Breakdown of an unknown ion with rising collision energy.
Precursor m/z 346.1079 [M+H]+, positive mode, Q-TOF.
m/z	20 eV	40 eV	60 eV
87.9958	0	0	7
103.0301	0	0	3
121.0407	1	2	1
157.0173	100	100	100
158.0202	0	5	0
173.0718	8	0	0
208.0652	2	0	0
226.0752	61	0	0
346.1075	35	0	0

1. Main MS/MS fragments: 226.0752 C10H13ClN3O+, 157.0173 C6H6ClN2O+
2. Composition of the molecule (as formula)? C16H16ClN5O2
3. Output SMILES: Cc1c(Cl)c(C(=O)N2CCC(Oc3ccc(C#N)cn3)C2)nn1C
